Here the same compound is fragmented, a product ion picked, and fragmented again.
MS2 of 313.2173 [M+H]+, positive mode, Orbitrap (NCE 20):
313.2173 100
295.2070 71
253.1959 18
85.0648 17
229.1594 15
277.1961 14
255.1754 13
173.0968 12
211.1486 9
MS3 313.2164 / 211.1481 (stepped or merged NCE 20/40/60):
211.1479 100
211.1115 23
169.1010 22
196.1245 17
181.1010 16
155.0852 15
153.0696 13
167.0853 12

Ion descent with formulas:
C21H29O2+, minus C5H10O2 gives C16H19+
FORMULA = C21H28O2
SMILES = O=C(C)C1CCC2C3C=CC4=CC(=O)CCC4(C)C3CCC12C
NAME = Pregna-4,6-diene-3,20-dione
